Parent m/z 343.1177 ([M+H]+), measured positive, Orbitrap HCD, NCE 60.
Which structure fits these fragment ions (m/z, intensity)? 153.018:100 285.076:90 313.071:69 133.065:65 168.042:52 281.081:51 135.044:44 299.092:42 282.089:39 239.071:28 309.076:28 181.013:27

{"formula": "C19H18O6", "smiles": "COc1ccc(-c2cc(=O)c3c(OC)c(OC)c(OC)cc3o2)cc1", "name": "Scutellarein tetramethyl ether", "reported_from": "Orthosiphon grandiflorus, Orthosiphon aristatus and 6 more"}
